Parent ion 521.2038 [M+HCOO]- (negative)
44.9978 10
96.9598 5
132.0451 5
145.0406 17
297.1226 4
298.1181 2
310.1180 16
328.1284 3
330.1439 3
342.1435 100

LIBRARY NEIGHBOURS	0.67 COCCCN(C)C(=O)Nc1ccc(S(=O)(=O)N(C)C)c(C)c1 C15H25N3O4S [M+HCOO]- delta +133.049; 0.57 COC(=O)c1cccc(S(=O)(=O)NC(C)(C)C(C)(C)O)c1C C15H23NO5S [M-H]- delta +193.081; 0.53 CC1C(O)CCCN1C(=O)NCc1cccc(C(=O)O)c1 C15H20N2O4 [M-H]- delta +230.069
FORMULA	C26H28N4O5
FRAGMENTS	145.0406 C8H5N2O-, 132.0451 C8H6NO-, 44.9978 CHO2-
CLASS	Organic acids and derivatives > Carboxylic acids and derivatives > Amino acids, peptides, and analogues
SMILES	COC(=O)C(CC1(O)c2ccccc2N2C(=O)C(CC(C)C)NC21)n1cnc2ccccc2c1=O
INSTRUMENT	Orbitrap ID-X
COLLISION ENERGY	20% (normalized)
